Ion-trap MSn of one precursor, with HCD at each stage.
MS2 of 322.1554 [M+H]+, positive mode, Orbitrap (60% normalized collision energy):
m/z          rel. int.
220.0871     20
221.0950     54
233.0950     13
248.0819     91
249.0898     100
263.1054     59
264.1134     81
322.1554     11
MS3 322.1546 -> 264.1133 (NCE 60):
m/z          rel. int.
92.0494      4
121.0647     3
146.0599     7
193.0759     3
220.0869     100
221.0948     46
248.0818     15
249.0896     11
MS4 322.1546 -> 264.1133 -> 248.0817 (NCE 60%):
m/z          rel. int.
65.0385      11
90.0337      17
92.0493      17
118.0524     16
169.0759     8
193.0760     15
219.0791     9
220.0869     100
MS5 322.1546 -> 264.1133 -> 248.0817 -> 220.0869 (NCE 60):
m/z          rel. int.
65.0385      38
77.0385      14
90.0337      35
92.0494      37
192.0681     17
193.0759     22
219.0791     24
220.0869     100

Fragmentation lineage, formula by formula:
C19H20N3O2+ -(C3H6O)-> C16H14N3O+ -(CH4)-> C15H10N3O+ -(CO)-> C14H10N3+
{"formula": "C19H19N3O2", "name": "3-[2-(4-methoxyphenyl)-1H-imidazo[1,2-a]benzimidazol-1-yl]-1-propanol", "smiles": "COc1ccc(-c2cn3c4ccccc4nc3n2CCCO)cc1"}
